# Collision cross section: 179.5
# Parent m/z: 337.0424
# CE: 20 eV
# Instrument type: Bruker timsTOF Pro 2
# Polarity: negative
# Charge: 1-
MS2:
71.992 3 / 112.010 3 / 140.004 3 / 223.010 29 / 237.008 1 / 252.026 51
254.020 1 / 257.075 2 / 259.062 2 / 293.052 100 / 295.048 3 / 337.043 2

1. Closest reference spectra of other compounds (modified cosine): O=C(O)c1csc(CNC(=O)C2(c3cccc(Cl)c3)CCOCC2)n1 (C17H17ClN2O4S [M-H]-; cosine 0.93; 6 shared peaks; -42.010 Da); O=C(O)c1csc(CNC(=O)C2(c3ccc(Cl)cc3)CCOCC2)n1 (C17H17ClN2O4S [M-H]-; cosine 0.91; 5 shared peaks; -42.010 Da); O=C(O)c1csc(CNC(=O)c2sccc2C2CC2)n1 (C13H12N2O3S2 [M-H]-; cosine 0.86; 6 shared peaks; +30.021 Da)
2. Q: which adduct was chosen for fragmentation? [M-H]-
3. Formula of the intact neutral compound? C15H15ClN2O3S
4. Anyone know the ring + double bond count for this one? 9
5. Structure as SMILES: CC(C)(C(=O)NCc1nc(C(=O)O)cs1)c1ccc(Cl)cc1
